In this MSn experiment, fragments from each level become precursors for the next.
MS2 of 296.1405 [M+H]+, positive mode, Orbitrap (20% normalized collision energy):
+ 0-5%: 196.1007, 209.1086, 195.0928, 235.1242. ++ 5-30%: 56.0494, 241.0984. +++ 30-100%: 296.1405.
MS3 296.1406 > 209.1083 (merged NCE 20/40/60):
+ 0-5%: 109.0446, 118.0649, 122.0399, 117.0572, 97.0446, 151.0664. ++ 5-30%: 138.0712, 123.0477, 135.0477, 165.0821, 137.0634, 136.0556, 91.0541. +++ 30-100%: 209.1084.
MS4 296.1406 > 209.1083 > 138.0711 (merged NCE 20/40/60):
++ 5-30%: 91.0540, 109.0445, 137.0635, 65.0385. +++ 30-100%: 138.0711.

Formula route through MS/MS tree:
C14H19FN3O3+ -(C3H5NO2)-> C11H14FN2O+ -(C3H5NO)-> C8H9FN+
Best-fit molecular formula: C14H18FN3O3
Predicted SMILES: c1c(N2CC(CN)OC2=O)ccc(N2CCOCC2)c1F
